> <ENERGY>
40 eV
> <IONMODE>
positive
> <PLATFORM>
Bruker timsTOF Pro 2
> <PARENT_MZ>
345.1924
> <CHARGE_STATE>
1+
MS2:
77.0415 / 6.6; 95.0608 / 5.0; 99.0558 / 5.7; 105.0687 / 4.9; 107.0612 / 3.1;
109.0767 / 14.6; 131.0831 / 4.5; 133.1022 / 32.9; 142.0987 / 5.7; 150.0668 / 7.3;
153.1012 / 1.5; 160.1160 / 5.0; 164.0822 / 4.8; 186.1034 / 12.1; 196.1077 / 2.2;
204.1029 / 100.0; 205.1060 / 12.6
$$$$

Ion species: [M+H]+
What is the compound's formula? C18H24N4O3
Compound: 2-(2,2-dimethylpropanamido)-N-[(3-ethyl-1,2,4-oxadiazol-5-yl)methyl]-N-methylbenzamide
Best-matching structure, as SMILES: CCc1noc(CN(C)C(=O)c2ccccc2NC(=O)C(C)(C)C)n1
